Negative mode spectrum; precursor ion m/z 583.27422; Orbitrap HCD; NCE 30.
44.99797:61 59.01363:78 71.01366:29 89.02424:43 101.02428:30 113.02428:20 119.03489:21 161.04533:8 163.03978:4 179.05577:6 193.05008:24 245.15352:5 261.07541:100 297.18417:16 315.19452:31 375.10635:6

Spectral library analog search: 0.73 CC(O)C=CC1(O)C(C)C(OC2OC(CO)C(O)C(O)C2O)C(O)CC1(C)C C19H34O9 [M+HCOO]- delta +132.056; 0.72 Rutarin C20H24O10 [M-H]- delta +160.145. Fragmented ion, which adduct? [M+HCOO]-. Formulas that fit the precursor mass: C23H44FN4O5PS (+1.1 ppm), C28H42O10 (-3.3 ppm), C25H45ClFN2O5P (+4.0 ppm), C25H39FN6O4S (+4.2 ppm); 147 CHNOPSFCl formulas within 5 ppm. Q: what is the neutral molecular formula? C28H42O10. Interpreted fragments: 315.19452 C20H27O3-; 119.03489 C4H7O4-; 113.02428 C5H5O3-; 101.02428 C4H5O3-; 89.02424 C3H5O3-; 71.01366 C3H3O2-; 59.01363 C2H3O2-; 44.99797 CHO2-. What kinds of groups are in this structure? ester, ketone, alcohol, glycoside. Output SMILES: CC(=O)OC12CC(C)C(O)C1C=C(COC1OC(CO)C(O)C(O)C1O)CCC1C(C=C(C)C2=O)C1(C)C.
